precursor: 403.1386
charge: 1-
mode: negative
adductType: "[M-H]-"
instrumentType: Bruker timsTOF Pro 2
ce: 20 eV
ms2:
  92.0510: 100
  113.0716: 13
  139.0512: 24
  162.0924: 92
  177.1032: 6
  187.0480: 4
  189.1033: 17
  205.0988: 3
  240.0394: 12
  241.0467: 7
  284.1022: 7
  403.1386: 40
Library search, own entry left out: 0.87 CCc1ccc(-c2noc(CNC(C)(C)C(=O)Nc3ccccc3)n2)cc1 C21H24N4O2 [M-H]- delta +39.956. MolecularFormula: C20H19F3N4O2. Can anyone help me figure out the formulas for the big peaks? 240.0394 C10H5F3N3O-; 189.1033 C11H13N2O-; 162.0924 C10H12NO-; 113.0716 C5H9N2O-; 92.0510 C6H6N-. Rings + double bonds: 12. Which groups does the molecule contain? amide, secondary amine, benzene ring, trifluoromethyl. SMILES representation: CC(C)(NCc1nc(-c2cccc(C(F)(F)F)c2)no1)C(=O)Nc1ccccc1. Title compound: 2-methyl-N-phenyl-2-[({3-[3-(trifluoromethyl)phenyl]-1,2,4-oxadiazol-5-yl}methyl)amino]propanamide.
